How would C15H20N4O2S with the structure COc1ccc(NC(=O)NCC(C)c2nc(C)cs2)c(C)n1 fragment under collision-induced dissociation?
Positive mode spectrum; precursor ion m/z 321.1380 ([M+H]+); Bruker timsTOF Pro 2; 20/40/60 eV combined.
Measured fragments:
105.046|4
112.022|6
113.030|9
122.048|6
124.064|3
126.038|7
127.046|8
128.054|41
133.040|5
137.072|4
139.088|11
140.054|72
150.044|18
157.080|47
165.066|100
183.060|59
